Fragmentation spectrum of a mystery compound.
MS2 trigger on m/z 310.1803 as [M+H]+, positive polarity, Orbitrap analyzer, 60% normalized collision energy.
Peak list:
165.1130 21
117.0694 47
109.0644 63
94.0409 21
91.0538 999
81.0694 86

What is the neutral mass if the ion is [M+H]+? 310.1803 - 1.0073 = 309.1730 Da.
Against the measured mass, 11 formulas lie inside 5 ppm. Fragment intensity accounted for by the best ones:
C20H23NO2 +0.5 ppm, 98%
C13H23N7S -1.8 ppm, 93%
C17H24FNO3 -3.2 ppm, 98%
C15H24ClN5 +3.2 ppm, 93%
Coverage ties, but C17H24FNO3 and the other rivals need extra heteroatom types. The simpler C20H23NO2 is right (+0.5 ppm; RDBE 10).
Can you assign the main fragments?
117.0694 C9H9+, loss of C11H15NO2
109.0644 C7H9O+, loss of C13H15NO
91.0538 C7H7+, loss of C13H17NO2; benzyl/tropylium
81.0694 C6H9+, loss of C14H15NO2
The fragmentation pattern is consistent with C(=O)(NC(c1ccccc1)C1CCCC1)c1cccc(OC)c1, formula C20H23NO2.
